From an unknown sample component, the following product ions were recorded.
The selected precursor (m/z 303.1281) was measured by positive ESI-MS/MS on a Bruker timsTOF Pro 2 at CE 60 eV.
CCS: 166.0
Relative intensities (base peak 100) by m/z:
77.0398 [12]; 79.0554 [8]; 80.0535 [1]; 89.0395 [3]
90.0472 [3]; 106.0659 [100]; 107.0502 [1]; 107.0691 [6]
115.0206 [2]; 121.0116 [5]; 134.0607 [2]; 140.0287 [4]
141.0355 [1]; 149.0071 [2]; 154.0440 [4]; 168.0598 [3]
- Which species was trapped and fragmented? [M+H]+
- What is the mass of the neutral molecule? 302.1201
- What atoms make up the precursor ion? C15H19N4OS+
- Peak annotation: 168.0598 C7H10N3S+, 154.0440 C6H8N3S+, 140.0287 C5H6N3S+, 121.0116 C7H5S+, 106.0659 C7H8N+, 79.0554 C6H7+, 77.0398 C6H5+
- Write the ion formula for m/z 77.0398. C6H5+
- Precursor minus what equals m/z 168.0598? C8H9NO
- Are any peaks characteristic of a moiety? 77.0398 = phenyl
- What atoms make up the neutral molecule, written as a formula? C15H18N4OS
- Degrees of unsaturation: 9
- Which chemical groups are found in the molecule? amide, thioether, benzene ring
- Annotation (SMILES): NC(=O)c1ccc(CSc2nnc3n2CCCCC3)cc1
